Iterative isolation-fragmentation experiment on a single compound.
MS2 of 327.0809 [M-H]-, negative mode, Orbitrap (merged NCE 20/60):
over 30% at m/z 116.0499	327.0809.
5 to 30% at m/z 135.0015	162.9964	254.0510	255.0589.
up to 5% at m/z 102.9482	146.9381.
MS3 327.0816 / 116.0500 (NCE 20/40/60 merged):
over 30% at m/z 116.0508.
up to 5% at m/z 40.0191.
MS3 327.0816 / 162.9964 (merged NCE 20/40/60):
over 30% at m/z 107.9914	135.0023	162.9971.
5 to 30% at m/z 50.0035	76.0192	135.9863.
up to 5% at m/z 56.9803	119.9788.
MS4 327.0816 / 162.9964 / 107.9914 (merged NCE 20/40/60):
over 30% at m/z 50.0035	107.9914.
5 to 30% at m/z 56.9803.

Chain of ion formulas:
C17H15N2O3S-, minus C10H12O2 gives C7H3N2OS-, minus C2HNO gives C5H2NS-
Provide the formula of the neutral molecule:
C17H16N2O3S
Which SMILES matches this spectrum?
CCOC(=O)c1sc2nc(Cc3ccccc3)[nH]c(=O)c2c1C
What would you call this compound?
ethyl 2-benzyl-5-methyl-4-oxo-3,4-dihydrothieno[2,3-d]pyrimidine-6-carboxylate
